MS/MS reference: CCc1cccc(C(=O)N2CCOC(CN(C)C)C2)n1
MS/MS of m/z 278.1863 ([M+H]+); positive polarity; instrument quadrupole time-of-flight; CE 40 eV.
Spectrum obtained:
177.103 (14%) C10H13N2O+; 136.076 (3%) C8H10NO+; 134.060 (7%) C8H8NO+; 133.076 (8%) C8H9N2+; 106.065 (100%) C7H8N+;
102.092 (6%) C5H12NO+; 84.081 (27%) C5H10N+; 82.065 (3%) C5H8N+; 79.054 (34%); 77.039 (10%) C6H5+
